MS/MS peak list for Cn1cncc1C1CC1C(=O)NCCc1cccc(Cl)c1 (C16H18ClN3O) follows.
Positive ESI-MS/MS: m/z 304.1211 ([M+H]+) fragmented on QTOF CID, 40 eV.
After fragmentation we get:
mz,intensity,formula
80.0502,23,C5H6N+
94.0658,22,C6H8N+
107.0610,54,C6H7N2+
121.0766,100,C7H9N2+
122.0840,53,C7H10N2+
139.0313,16,C8H8Cl+
149.0716,53,C8H9N2O+
304.1216,16,C16H19ClN3O+
CCS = 172.2
